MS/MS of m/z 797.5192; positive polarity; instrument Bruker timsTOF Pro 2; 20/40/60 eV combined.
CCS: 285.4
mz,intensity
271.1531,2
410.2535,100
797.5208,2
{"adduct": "[2M+Na]+", "neutral_mass": "387.2634", "formula": "C21H33N5O2", "smiles": "O=C(C)N(Cc1cncnc1)C1CCCN(C(=O)NC2CCC(C)CC2)CC1"}
